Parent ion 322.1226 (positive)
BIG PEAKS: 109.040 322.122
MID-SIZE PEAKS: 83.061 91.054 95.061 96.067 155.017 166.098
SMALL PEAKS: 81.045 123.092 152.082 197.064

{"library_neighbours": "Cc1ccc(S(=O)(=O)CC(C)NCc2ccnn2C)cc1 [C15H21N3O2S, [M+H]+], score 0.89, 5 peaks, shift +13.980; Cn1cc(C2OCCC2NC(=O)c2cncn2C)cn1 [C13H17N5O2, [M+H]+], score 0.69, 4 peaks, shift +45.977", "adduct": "[M+H]+", "formula": "C15H19N3O3S", "precursor_ion": "C15H20N3O3S+", "smiles": "Cc1ccc(S(=O)(=O)CC(C)NC(=O)c2ccnn2C)cc1", "instrument": "Bruker timsTOF Pro 2", "collision_energy": "20/40/60 eV combined", "ccs": "178.3"}
